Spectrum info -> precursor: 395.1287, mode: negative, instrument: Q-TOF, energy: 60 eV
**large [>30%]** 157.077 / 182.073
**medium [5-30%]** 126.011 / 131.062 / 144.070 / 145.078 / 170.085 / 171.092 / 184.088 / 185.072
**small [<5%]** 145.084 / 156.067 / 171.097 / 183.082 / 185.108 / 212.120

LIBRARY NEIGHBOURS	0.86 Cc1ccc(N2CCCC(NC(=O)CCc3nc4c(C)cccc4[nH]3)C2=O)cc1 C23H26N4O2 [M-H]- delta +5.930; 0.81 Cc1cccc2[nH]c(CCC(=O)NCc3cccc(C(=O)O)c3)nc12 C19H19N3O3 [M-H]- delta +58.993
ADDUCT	[M-H]-
NEUTRAL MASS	396.1353
FORMULA	C21H21ClN4O2
FRAGMENTS	185.072 C11H9N2O-; 182.073 C11H8N3-; 170.085 C11H10N2-; 157.077 C10H9N2-; 145.078 C9H9N2-; 144.070 C9H8N2-; 131.062 C8H7N2-; 126.011 C6H5ClN-
SMILES	Cc1cccc2[nH]c(CCC(=O)NC3CCN(c4cccc(Cl)c4)C3=O)nc12
